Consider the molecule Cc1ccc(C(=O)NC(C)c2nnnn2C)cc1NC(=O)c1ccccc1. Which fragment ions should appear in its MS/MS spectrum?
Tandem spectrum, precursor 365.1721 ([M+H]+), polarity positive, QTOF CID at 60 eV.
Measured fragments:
big peaks (>30%): m/z 105.0340
mid-size peaks (5-30%): m/z 77.0390; 165.0703; 167.0735; 210.0913
small peaks (<5%): m/z 79.0546; 107.0499; 182.0968; 184.0760; 192.0814; 195.0678; 238.0872
